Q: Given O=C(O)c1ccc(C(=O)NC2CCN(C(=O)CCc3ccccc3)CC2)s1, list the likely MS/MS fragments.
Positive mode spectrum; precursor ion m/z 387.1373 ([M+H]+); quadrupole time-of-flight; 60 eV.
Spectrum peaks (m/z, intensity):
77.039 (12), 79.054 (11), 82.066 (2), 82.996 (3), 84.081 (30), 91.055 (40), 103.055 (20), 105.070 (100), 110.991 (17), 116.051 (2), 128.050 (2), 154.980 (63), 171.057 (4), 172.007 (2), 172.040 (14), 174.055 (4)
